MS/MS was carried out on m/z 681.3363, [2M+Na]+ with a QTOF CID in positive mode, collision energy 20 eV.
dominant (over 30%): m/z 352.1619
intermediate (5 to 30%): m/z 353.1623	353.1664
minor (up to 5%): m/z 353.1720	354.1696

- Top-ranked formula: C18H23N3O3
